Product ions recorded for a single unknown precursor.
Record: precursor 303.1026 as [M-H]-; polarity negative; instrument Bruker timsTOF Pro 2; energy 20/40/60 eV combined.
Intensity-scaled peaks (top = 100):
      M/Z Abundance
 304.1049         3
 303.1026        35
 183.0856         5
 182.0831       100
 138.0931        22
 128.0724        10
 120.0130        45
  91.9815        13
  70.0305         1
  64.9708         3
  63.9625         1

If [M-H]- is correct, the neutral compound is 303.1026 + 1.0073 = 304.1099 Da.
Filtering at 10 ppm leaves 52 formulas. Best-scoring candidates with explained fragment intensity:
C11H18FN4O3P -0.6 ppm, 97%
C12H20N2O5S +1.9 ppm, 99%
C8H19F2N4O4P -4.3 ppm, 97%
C10H17FN6O2S -6.2 ppm, 99%
Fragment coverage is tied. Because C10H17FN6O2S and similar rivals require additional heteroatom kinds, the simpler C12H20N2O5S is chosen (+1.9 ppm; RDBE 4).
What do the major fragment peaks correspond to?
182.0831 C9H12NO3-, loss of C3H7NO2S
138.0931 C8H12NO-, loss of C4H7NO4S
128.0724 C6H10NO2-, loss of C6H9NO3S
120.0130 C3H6NO2S-, loss of C9H13NO3
91.9815 CH2NO2S-, loss of C11H17NO3
What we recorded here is 1-[3-(1,1-dioxo-1lambda6,2-thiazolidin-2-yl)propanoyl]piperidine-3-carboxylic acid, with formula C12H20N2O5S and SMILES O=C(O)C1CCCN(C(=O)CCN2CCCS2(=O)=O)C1.
Because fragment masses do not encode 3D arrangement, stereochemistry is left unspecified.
